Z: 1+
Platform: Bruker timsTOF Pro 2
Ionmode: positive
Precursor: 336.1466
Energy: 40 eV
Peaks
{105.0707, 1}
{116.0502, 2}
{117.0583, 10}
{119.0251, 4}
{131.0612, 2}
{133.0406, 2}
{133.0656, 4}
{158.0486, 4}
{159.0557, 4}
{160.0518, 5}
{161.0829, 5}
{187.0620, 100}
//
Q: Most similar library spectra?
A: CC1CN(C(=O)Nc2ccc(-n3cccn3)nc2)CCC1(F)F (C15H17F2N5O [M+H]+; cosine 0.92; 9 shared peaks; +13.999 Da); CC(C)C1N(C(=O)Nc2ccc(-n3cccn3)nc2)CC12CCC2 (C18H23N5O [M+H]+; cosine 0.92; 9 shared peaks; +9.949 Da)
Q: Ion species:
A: [M+H]+
Q: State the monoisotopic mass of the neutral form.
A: 335.1382
Q: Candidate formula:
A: C18H17N5O2
Q: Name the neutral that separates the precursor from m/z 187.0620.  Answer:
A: C9H11NO
Q: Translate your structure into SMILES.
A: O=C(Nc1ccc(-n2cccn2)nc1)NC1c2ccccc2CC1O
Q: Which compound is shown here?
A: 3-[(1R,2S)-2-hydroxy-2,3-dihydro-1H-inden-1-yl]-1-[6-(1H-pyrazol-1-yl)pyridin-3-yl]urea
